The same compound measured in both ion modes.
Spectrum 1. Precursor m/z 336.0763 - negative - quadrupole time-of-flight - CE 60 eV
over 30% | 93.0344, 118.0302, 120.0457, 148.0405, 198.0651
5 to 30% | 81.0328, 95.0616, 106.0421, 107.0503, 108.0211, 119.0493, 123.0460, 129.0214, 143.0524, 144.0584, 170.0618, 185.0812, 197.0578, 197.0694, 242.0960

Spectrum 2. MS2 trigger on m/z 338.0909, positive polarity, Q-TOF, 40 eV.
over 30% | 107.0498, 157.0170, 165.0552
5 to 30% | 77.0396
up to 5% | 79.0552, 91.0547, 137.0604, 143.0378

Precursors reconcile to 337.0836 from 336.0763 as [M-H]-; 337.0836 from 338.0909 as [M+H]+.
Neutral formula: C15H16ClN3O4
Label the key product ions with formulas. from the [M-H]- precursor, 148.0405 C8H6NO2-, 120.0457 C7H6NO-, 118.0302 C7H4NO-, 107.0503 C7H7O-, 93.0344 C6H5O-
Please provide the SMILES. Cc1c(Cl)c(C(=O)NCc2cccc(OCC(=O)O)c2)nn1C
